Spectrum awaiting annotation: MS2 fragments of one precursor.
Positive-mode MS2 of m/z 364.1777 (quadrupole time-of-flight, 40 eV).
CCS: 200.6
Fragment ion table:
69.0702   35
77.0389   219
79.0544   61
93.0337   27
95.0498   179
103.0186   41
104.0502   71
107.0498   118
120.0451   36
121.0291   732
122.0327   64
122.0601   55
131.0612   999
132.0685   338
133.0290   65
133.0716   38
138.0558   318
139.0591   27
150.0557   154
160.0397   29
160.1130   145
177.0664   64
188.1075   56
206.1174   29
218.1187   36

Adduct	[M+H]+
Formula	C20H21N5O2
Smiles	O=C(NC1CCCC1)c1ccc(OCc2nnnn2-c2ccccc2)cc1
